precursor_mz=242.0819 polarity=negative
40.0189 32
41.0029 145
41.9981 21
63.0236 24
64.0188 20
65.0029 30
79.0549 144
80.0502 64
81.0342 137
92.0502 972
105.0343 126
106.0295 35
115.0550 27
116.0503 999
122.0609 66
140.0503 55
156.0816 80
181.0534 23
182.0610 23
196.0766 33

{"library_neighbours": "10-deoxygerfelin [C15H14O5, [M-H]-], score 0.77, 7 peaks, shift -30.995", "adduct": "[M-H]-", "neutral_mass": "243.0895", "candidate_formulas": "C14H13NO3 (-1.5 ppm), C6H15ClFN5O2 (-2.7 ppm), C7H19ClN3O2P (-4.8 ppm), C7H10FN7O2 (+4.8 ppm); 10 CHNOPSFCl formulas within 5 ppm", "formula": "C14H13NO3", "precursor_ion": "C14H12NO3-", "rdbe": "9", "smiles": "Cc1cc(=O)n(-c2ccccc2)c(C)c1C(=O)O", "instrument": "Orbitrap ID-X", "collision_energy": "60% (normalized)"}
